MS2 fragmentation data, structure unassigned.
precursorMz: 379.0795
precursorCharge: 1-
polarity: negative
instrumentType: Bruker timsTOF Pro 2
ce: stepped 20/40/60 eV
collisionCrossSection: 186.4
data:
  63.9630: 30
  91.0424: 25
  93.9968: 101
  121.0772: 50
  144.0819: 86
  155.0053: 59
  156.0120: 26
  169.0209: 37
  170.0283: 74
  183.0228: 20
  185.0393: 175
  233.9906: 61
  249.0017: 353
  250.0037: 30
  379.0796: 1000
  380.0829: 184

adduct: [M-H]-
formula: C17H20N2O4S2
groups: sulfonamide; benzene ring
smiles: CNS(=O)(=O)c1cccc(S(=O)(=O)NC2CCc3cc(C)ccc32)c1
